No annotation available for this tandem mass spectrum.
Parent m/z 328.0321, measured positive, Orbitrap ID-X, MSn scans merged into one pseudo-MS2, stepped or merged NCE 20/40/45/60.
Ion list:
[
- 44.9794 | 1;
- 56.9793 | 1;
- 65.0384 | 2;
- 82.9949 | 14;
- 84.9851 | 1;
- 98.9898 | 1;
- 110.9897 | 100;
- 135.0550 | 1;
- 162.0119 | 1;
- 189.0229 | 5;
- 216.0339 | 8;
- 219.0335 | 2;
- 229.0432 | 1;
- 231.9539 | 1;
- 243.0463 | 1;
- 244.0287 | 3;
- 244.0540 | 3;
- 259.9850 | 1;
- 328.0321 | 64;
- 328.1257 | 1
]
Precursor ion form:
[M+H]+
Identify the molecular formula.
C14H9N5OS2
Propose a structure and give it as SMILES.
O=C(Nc1ccc(-c2nn3cnnc3s2)cc1)c1cccs1
